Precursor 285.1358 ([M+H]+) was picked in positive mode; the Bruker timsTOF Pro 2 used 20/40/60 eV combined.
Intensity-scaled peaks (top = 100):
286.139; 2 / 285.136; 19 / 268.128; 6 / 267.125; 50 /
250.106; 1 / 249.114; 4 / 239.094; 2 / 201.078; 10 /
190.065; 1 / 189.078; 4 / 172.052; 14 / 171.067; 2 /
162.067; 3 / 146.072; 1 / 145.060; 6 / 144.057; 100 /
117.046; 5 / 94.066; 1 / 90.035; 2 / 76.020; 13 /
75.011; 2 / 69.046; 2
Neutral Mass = 284.1273
Precursor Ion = C15H17N4O2+
Fragments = 267.125 C15H15N4O+; 172.052 C9H6N3O+; 144.057 C8H6N3+
Neutral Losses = H2O (water) to 267.125
Formula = C15H16N4O2
Rdbe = 10
Groups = amide, alcohol, pyridine, pyrrolidine, pyrazole
Smiles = O=C(c1cc(-n2cccn2)ccn1)N1CC(O)C2(CC2)C1
Name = 5-[4-(1H-pyrazol-1-yl)pyridine-2-carbonyl]-5-azaspiro[2.4]heptan-7-ol
